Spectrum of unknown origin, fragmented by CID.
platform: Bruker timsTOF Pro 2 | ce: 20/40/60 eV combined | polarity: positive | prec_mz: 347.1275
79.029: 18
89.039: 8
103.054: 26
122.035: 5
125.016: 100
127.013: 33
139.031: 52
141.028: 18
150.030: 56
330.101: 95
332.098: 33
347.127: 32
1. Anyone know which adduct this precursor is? [M+H]+
2. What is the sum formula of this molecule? C17H19ClN4O2
3. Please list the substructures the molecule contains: amide; benzene ring; aryl chloride
4. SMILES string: CC(C)(CNC(=O)c1nccnc1C(N)=O)Cc1cccc(Cl)c1
